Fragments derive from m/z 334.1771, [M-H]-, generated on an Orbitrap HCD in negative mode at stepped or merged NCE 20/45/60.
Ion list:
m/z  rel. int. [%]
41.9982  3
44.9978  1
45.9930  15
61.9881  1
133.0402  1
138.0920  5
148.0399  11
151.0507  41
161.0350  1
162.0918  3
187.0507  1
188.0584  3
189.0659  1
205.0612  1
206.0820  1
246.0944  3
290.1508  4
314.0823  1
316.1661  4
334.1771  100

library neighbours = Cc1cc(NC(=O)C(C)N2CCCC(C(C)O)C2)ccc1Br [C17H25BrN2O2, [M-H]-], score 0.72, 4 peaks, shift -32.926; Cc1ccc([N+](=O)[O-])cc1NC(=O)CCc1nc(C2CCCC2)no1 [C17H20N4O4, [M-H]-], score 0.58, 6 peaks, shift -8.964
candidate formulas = C17H25N3O4 (-0.4 ppm), C17H31ClFNS (-1.8 ppm), C11H26N7O3P (+2.7 ppm), C10H22FN9O3 (+4.2 ppm); 14 CHNOPSFCl formulas within 5 ppm
formula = C17H25N3O4
neutral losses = H2O (water) to 316.1661
rdbe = 7
smiles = Cc1c(NC(=O)C(C)N2CCCC(C(C)O)C2)cccc1[N+](=O)[O-]
